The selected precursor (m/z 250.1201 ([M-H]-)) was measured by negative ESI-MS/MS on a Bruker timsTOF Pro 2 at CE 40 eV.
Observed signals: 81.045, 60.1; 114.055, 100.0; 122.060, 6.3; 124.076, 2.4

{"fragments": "122.060 C7H8NO-, 114.055 C5H8NO2-, 81.045 C4H5N2-", "formula": "C12H17N3O3", "groups": "carboxylic acid, amide, pyrrolidine, pyrazole", "smiles": "Cc1cnn(CCC(=O)N2CCCC2C(=O)O)c1"}
